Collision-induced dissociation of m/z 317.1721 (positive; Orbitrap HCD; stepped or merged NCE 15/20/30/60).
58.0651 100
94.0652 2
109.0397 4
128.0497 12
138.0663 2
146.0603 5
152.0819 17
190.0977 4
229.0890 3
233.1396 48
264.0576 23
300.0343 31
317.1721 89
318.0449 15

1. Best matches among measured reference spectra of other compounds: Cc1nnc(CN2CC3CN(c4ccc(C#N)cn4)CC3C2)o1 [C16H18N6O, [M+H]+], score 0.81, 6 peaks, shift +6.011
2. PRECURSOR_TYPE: [M+H]+
3. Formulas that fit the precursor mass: C15H20N6O2 (+0.2 ppm), C10H23F3N6S (-2.8 ppm), C14H24F4O3 (-4.2 ppm); 14 CHNOPSFCl formulas within 5 ppm
4. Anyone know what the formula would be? C15H20N6O2
5. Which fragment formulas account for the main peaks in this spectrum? 233.1396 C12H17N4O+, 152.0819 C7H10N3O+, 58.0651 C3H8N+
6. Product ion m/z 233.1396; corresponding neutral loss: C3H4N2O
7. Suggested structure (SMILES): COc1ccnc(N2CC3CN(Cc4nc(C)no4)CC3C2)n1
